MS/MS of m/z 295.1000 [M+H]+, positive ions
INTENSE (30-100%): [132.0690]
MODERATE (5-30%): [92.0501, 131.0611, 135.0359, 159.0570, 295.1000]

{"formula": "C16H11FN4O", "precursor_ion": "C16H12FN4O+", "smiles": "Cn1cnc2cc(C(=O)Nc3ccc(F)c(C#N)c3)ccc21", "name": "N-(3-cyano-4-fluorophenyl)-1-methyl-1H-1,3-benzodiazole-5-carboxamide", "instrument": "Bruker timsTOF Pro 2", "collision_energy": "40 eV"}
